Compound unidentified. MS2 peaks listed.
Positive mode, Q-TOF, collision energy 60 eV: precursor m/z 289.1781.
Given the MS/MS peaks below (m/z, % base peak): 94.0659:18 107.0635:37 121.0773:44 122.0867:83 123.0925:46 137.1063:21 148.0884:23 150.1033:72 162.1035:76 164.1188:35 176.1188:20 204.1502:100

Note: [M+H]+ assumed; M = 289.1781 - 1.0073 = 288.1708 Da.
15 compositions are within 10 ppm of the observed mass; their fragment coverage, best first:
C11H21FN6O2 -0.6 ppm, 76%
C14H20N6O +3.3 ppm, 75%
C12H25N4O2P -2.4 ppm, 58%
C11H24N6OS -8.4 ppm, 58%
Candidate C14H20N6O preferred (+3.3 ppm, RDBE 8); candidates such as C11H21FN6O2 achieve the same coverage only with more heteroatom kinds.
Fragment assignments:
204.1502 C12H18N3+, loss of C2H3N3O
164.1188 C9H14N3+, loss of C5H7N3O
162.1035 C9H12N3+, loss of C5H9N3O
150.1033 C8H12N3+, loss of C6H9N3O
123.0925 C7H11N2+, loss of C7H10N4O
122.0867 C7H10N2+, loss of C7H11N4O
121.0773 C7H9N2+, loss of C7H12N4O
Identification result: 3-[(1H-1,2,3-triazol-1-yl)methyl]-1-(2,5,6-trimethylpyrimidin-4-yl)pyrrolidin-3-ol (C14H20N6O) with SMILES Cc1nc(C)c(C)c(N2CCC(O)(Cn3ccnn3)C2)n1.
